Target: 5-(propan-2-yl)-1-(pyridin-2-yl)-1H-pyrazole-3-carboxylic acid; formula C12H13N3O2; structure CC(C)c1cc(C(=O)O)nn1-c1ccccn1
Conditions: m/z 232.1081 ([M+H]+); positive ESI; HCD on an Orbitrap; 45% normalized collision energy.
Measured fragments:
* Mz 96.044 Int 100
* Mz 144.056 Int 42 <C8H6N3+>
* Mz 145.076 Int 30
* Mz 146.084 Int 20
* Mz 159.092 Int 26
* Mz 171.079 Int 64 <C10H9N3+>
* Mz 186.103 Int 33 <C11H12N3+>
* Mz 232.108 Int 69 <C12H14N3O2+>
